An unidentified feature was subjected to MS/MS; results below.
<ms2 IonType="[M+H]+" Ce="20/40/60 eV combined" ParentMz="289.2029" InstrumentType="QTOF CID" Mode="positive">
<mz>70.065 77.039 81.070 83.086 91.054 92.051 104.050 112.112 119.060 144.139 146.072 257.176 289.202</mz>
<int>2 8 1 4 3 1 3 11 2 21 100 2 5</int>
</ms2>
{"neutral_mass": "288.1950", "precursor_ion": "C16H25N4O+", "fragments": "146.072 C8H8N3+; 144.139 C8H18NO+; 112.112 C7H14N+; 83.086 C6H11+; 77.039 C6H5+", "diagnostic_ions": "77.039 = phenyl", "formula": "C16H24N4O", "rdbe": "7", "groups": "methoxy, secondary amine, benzene ring", "smiles": "C(NCC(CC(C)C)OC)c1nncn1-c1ccccc1"}
